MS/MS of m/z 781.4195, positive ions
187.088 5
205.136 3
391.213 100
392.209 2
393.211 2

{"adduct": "[2M+H]+", "formula": "C23H26N4O2", "fragments": "391.213 C23H27N4O2+, 187.088 C11H11N2O+", "smiles": "c1ccc2[nH]c(CCC(=O)NC3CCCN(c4ccc(C)cc4)C3=O)nc2c1C", "instrument": "Bruker timsTOF Pro 2", "collision_energy": "40 eV", "ccs": "275.0"}
